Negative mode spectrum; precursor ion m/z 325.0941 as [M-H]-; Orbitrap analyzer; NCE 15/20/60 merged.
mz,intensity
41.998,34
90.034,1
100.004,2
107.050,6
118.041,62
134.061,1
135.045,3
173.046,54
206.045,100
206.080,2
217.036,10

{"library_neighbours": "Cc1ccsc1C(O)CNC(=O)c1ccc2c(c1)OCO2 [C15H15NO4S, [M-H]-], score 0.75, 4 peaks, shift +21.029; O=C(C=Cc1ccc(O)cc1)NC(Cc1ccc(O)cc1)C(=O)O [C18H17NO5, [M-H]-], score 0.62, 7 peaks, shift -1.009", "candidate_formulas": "C16H14N4O4 (-0.4 ppm), C10H19ClF4N2O3 (-2.0 ppm), C15H18O8 (+3.7 ppm); 34 CHNOPSFCl formulas within 5 ppm", "formula": "C16H14N4O4", "fragments": "206.045 C10H8NO4-, 173.046 C8H5N4O-, 118.041 C6H4N3-", "groups": "carboxylic acid, carbamate, benzene ring", "smiles": "c1ccccc1COC(=O)NC(C(=O)O)n1nnc2ccccc21"}
